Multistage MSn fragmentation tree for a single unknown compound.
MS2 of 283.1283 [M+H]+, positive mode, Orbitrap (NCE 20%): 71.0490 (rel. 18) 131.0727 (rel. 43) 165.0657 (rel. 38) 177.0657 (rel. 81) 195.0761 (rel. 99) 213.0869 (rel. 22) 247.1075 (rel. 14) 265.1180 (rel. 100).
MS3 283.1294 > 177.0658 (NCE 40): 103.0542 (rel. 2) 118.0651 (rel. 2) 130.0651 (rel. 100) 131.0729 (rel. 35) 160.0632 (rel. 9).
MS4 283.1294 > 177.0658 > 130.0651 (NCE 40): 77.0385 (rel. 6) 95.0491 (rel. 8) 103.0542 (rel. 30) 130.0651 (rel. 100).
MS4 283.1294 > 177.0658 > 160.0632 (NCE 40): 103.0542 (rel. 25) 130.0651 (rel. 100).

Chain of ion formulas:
C13H19N2O5+ -(C4H10O3)-> C9H9N2O2+ -(HNO2)-> C9H8N+
C13H19N2O5+ -(C4H10O3)-> C9H9N2O2+ -(HO)-> C9H8N2O+
Formula: C13H18N2O5
Class: Benzene and substituted derivatives
Smiles: CC(C)C(=O)NC(CO)C(O)c1ccc([N+](=O)[O-])cc1
Name: Corynecin III
